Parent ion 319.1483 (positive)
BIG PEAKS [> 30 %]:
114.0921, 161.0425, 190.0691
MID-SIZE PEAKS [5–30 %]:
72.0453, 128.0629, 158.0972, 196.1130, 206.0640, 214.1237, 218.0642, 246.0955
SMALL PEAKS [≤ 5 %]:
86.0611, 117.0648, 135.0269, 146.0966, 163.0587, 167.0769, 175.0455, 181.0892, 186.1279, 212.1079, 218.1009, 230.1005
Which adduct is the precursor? [M+H]+
Anyone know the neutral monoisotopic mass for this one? 318.1402
What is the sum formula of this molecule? C17H22N2O2S
Give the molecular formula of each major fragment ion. 246.0955 C14H16NOS+; 230.1005 C14H16NS+; 218.0642 C12H12NOS+; 206.0640 C11H12NOS+; 190.0691 C11H12NS+; 114.0921 C6H12NO+; 86.0611 C4H8NO+; 72.0453 C3H6NO+
Substructure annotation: amide; benzene ring; thiazole
SMILES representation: CCc1sc(=O)n(CCCC(=O)N(C)C)c1-c1ccccc1
Which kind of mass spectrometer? Bruker timsTOF Pro 2
CE: 40 eV
CCS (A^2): 174.9
